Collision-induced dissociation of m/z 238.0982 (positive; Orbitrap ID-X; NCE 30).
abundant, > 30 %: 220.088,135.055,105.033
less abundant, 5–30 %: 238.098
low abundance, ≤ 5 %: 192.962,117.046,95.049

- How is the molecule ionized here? [M+H]+
- Exact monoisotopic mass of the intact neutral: 237.0902
- Proposed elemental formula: C14H11N3O
- Which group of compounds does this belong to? Pyrrolopyridines
- Molecular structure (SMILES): O=C(Nc1cc2cc[nH]c2cn1)c1ccccc1
- Which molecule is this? OAC1
